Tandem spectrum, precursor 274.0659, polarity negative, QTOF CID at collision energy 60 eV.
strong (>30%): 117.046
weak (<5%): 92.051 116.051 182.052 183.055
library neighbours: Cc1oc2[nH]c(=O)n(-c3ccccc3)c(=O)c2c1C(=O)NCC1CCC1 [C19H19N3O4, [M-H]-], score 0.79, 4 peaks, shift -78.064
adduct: [M-H]-
formula: C13H13N3O2S
groups: amide, benzene ring, thiazole
smiles: Cc1nc(CC(=O)Nc2ccccc2C(N)=O)cs1
name: 2-[2-(2-methyl-1,3-thiazol-4-yl)acetamido]benzamide
